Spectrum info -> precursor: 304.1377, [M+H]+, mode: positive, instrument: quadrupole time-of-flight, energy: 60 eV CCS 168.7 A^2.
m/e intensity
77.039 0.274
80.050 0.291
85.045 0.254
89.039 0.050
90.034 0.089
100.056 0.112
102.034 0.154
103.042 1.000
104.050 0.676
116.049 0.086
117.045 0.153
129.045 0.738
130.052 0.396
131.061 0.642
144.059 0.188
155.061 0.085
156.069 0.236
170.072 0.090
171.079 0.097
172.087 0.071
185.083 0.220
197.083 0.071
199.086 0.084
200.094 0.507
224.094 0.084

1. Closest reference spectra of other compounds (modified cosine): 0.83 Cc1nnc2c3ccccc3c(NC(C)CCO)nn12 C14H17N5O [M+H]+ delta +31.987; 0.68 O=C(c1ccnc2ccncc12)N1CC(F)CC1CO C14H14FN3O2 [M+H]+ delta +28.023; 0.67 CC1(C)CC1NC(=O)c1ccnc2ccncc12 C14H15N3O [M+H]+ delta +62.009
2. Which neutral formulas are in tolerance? C12H24F3NS2 (+0.7 ppm), C15H15F2N5 (+2.9 ppm), C7H19F2N7O2S (+5.0 ppm), C13H25Cl2F2N (-9.2 ppm); 31 CHNOPSFCl formulas within 10 ppm
3. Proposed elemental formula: C15H15F2N5
4. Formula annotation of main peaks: 200.094 C10H10N5+; 185.083 C10H9N4+; 85.045 C5H6F+; 80.050 C5H6N+; 77.039 C6H5+
5. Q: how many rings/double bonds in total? 10
6. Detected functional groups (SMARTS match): benzene ring
7. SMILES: Cc1nnc2c3ccccc3c(NC3CCC(F)(F)C3)nn12
